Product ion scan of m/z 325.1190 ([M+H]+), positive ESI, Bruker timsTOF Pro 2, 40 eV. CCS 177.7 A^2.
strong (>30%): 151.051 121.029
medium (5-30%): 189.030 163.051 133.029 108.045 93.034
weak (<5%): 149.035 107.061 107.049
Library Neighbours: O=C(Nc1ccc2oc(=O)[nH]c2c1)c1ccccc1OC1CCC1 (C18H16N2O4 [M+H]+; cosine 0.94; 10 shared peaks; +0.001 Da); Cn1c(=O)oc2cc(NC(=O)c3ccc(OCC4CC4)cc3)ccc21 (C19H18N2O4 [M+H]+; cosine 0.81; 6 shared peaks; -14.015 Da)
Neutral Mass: 324.1110
Formula: C18H16N2O4
Fragments: 151.051 C7H7N2O2+, 133.029 C8H5O2+, 121.029 C7H5O2+, 108.045 C6H6NO+, 107.061 C6H7N2+, 107.049 C7H7O+, 93.034 C6H5O+
Smiles: O=C(Nc1ccc2oc(=O)[nH]c2c1)c1ccccc1OCC1CC1
